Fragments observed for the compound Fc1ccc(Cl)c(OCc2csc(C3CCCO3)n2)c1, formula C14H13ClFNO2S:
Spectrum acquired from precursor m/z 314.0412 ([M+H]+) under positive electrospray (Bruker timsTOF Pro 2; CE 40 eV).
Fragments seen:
70.9952	3
71.0494	100
98.0056	4
99.0135	4
113.0295	4
138.0380	4
139.0451	4
150.0376	58
168.0482	12
169.0558	28
Ion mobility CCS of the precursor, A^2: 164.6
